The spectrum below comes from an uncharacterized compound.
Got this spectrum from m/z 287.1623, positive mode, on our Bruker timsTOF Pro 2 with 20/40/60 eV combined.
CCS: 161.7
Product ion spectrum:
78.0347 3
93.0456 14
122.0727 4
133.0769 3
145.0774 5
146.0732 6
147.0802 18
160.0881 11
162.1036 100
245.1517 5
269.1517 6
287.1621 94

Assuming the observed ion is [M+H]+, M is 287.1623 - 1.0073 = 286.1550 Da.
20 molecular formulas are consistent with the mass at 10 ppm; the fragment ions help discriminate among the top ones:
C11H19FN6O2 -1.1 ppm, 91%
C16H21F3O +2.0 ppm, 86%
C14H18N6O +2.8 ppm, 100%
C12H23N4O2P -2.9 ppm, 91%
Since C14H18N6O explains more fragment intensity than any rival, it was chosen (+2.8 ppm, RDBE 9).
Proposed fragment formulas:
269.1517 C14H17N6+, loss of water (H2O)
162.1036 C9H12N3+, loss of C5H7N3O
160.0881 C9H10N3+, loss of C5H9N3O
146.0732 C8H8N3+, loss of C6H11N3O
93.0456 C5H5N2+, loss of C9H14N4O
The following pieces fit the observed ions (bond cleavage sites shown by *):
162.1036 *C1CCN(c2nccc(C)n2)C1
160.0881 *C1CCN(c2nccc(C)n2)C1
146.0732 *c1ccnc(N2CCC(*)C2)n1
93.0456 *c1nccc(C)n1
Identified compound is N-{1-[1-(4-methylpyrimidin-2-yl)pyrrolidin-3-yl]-1H-pyrazol-3-yl}acetamide; C14H18N6O; C1CN(c2nccc(C)n2)CC1n1ccc(NC(C)=O)n1
